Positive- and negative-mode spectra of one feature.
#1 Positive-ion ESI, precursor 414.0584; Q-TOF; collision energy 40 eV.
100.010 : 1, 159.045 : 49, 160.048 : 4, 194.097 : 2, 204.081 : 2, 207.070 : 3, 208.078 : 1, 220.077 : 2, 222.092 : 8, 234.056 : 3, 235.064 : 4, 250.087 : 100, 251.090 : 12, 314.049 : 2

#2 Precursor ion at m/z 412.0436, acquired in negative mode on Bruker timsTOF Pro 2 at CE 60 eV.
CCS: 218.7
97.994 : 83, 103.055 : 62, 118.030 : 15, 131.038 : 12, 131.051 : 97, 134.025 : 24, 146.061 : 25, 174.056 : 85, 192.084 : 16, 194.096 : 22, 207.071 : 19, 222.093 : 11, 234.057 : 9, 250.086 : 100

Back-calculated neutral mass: 413.0511 from 414.0584 as [M+H]+; 413.0509 from 412.0436 as [M-H]-.
{"formula": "C19H15N3O4S2", "fragments": "from the [M+H]+ precursor, 250.087 C16H12NO2+; 234.056 C15H8NO2+; 222.092 C15H12NO+; 159.045 C10H7O2+", "smiles": "Cc1c(C(=O)Nc2ccc(S(=O)(=O)Nc3nccs3)cc2)oc2ccccc12", "name": "3-methyl-N-{4-[(1,3-thiazol-2-yl)sulfamoyl]phenyl}-1-benzofuran-2-carboxamide"}
